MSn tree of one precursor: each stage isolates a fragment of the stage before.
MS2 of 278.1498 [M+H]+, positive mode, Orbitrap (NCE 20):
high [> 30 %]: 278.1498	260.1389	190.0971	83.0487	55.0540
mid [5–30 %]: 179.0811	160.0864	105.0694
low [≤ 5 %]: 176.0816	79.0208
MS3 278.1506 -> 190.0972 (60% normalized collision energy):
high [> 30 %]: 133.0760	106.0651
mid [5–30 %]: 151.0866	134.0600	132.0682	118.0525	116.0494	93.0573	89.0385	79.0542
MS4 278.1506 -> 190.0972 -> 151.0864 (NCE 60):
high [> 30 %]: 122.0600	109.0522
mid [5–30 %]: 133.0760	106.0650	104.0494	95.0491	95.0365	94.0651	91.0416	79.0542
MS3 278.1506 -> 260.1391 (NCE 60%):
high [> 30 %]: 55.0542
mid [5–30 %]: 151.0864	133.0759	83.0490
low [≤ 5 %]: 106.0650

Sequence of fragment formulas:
C14H20N3O3+ -(C4H8O2)-> C10H12N3O+ -(C2HN)-> C8H11N2O+
C14H20N3O3+ -(H2O)-> C14H18N3O2+
FORMULA: C14H19N3O3
SMILES: CCC(CNC(=O)c1ccc2c(n1)CNCC2)C(=O)O
